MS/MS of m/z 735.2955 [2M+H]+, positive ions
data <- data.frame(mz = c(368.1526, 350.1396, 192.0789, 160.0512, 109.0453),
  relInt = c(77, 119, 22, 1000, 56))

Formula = C19H18FN5O2
Diagnostic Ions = 109.0453 = fluorobenzyl
Smiles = c12ncc(C(=O)NC3CCN(Cc4ccc(F)cc4)C3=O)cc1ncn2C
Instrument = Bruker timsTOF Pro 2
Collision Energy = 60 eV
Ccs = 253.1
